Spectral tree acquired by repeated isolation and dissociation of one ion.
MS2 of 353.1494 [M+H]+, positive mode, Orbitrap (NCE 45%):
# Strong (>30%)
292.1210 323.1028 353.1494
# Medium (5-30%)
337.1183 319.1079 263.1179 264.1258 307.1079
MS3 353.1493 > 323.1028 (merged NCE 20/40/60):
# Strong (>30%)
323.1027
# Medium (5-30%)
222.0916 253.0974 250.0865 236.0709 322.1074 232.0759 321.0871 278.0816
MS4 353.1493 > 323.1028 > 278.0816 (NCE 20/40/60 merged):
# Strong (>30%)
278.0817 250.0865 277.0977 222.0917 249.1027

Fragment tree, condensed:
C20H21N2O4+ -(C2H6)-> C18H15N2O4+ -(CH3NO)-> C17H12NO3+
{"formula": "C20H20N2O4", "class": "Phenylpyridines", "smiles": "c1c(-c2cc(-c3cccc(O)c3)cnc2N)cc(OC)c(OC)c1OC"}
